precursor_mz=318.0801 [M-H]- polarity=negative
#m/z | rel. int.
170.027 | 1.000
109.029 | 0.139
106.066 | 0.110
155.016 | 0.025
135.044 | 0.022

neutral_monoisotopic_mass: 319.0878. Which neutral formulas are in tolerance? C16H17NO4S (-1.4 ppm), C10H16F3NO7 (-1.6 ppm), C13H15F2NO6 (+2.0 ppm), C10H20Cl2FN3O3 (+2.5 ppm), C9H23ClN3O3PS (-3.9 ppm); 29 CHNOPSFCl formulas within 5 ppm. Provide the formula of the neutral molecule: C16H17NO4S. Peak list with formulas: 170.027 C7H8NO2S-, 109.029 C6H5O2-, 106.066 C7H8N-. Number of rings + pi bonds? 9. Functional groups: sulfonamide, benzene ring. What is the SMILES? C1Oc2ccccc2OC1CNS(=O)(=O)c1ccc(C)cc1. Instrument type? Orbitrap ID-X. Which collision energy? 45% (normalized).
